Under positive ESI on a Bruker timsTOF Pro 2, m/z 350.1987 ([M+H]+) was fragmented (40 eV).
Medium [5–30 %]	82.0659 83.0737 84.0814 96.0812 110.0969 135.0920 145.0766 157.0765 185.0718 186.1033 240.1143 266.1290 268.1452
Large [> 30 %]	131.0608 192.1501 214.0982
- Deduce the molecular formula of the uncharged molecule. C20H23N5O
- Groups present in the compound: lactam; tertiary amine; nitrile; benzene ring; piperidine; pyrazole
- Top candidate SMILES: N#Cc1ccc(N2CCC(N3CCC(c4c[nH]nc4C)CC3)C2=O)cc1
